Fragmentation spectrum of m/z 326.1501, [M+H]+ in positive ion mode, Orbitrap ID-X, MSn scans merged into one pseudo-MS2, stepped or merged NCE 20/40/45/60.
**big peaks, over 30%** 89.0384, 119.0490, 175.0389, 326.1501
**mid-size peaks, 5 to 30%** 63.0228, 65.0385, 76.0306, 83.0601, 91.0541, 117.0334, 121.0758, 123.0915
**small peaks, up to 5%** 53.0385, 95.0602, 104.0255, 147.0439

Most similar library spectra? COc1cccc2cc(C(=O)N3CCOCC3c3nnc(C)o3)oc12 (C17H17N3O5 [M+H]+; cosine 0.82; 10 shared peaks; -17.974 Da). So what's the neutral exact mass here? 325.1426. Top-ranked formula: C18H19N3O3. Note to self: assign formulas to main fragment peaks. 175.0389 C10H7O3+; 119.0490 C8H7O+; 89.0384 C7H5+. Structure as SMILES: COc1cccc2cc(C(=O)N3CC(Cn4ccnc4C)C3)oc12.
